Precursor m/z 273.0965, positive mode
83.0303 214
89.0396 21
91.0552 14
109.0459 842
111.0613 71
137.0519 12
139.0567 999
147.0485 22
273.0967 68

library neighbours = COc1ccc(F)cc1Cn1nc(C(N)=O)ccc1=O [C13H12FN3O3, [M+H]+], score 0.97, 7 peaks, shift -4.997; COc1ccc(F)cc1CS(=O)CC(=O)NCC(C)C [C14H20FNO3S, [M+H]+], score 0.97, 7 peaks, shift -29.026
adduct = [M+H]+
candidate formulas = C6H17FN6OS2 (+1.1 ppm), C7H17ClN4O5 (+1.8 ppm), C11H11F3N4O (+2.7 ppm); 32 CHNOPSFCl formulas within 10 ppm
formula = C11H11F3N4O
fragments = 139.0567 C8H8FO+
smiles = COc1ccc(F)cc1CNc1nnc(C(F)F)[nH]1
instrument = Bruker timsTOF Pro 2
collision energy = stepped 20/40/60 eV
ccs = 155.1
